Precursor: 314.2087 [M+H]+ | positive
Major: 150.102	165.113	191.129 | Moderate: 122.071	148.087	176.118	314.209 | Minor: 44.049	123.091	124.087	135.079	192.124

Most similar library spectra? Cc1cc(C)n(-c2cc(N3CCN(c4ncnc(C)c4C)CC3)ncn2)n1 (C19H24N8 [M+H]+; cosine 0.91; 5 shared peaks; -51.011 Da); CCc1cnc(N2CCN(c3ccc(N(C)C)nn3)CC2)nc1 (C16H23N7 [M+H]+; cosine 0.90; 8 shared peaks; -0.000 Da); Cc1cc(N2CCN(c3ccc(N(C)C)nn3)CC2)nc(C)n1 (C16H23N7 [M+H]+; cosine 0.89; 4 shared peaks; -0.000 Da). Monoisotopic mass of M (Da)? 313.2015. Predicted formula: C16H23N7. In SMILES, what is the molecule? CCc1cc(N2CCN(c3ccc(N(C)C)nn3)CC2)ncn1. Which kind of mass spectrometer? Orbitrap ID-X. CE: 45% (normalized).
